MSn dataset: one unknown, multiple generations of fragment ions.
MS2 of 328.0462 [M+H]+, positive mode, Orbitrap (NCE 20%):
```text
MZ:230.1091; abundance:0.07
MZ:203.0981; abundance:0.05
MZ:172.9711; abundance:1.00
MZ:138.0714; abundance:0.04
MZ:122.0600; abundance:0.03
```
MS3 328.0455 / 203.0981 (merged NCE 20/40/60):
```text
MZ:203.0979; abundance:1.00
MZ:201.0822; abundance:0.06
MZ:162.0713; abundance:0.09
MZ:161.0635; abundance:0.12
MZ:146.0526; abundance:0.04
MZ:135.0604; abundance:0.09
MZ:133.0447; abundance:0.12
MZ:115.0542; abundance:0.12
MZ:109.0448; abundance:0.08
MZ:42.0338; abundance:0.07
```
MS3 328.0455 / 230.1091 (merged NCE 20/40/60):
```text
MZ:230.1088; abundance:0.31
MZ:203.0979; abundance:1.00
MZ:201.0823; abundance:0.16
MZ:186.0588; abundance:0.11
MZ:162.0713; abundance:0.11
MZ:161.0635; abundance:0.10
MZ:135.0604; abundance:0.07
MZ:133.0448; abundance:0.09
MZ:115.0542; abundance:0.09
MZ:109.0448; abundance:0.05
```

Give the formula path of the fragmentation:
C13H16BrFN3O+, minus BrH3O gives C13H13FN3+
{"formula": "C13H15BrFN3O", "smiles": "c1(CNCC(O)c2ccccc2F)c(Br)cnn1C"}
